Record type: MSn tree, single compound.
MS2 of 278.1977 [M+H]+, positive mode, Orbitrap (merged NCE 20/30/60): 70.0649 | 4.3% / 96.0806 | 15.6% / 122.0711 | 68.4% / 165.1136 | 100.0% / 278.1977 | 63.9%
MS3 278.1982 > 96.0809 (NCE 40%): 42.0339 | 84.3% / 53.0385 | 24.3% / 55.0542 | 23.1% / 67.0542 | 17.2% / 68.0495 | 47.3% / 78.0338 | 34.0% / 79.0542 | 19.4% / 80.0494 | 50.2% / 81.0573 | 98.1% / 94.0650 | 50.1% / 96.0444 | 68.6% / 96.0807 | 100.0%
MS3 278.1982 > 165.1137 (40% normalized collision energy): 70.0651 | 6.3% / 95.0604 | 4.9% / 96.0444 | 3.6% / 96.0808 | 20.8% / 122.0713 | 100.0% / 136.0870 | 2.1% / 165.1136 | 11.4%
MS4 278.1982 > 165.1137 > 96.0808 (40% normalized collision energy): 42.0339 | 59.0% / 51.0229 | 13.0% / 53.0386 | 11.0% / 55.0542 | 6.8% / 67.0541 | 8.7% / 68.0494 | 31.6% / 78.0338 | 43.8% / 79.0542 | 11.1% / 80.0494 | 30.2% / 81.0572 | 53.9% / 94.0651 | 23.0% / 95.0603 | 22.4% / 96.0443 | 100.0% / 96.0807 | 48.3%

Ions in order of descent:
C14H24N5O+ -(C8H14N4O)-> C6H10N+
C14H24N5O+ -(C6H11NO)-> C8H13N4+ -(C2H3N3)-> C6H10N+
Molecular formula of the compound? C14H23N5O
Resolved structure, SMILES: O=C(CN1CCC(c2ncn[nH]2)CC1)N1CCCCC1
What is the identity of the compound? 1-(piperidin-1-yl)-2-[4-(4H-1,2,4-triazol-3-yl)piperidin-1-yl]ethan-1-one
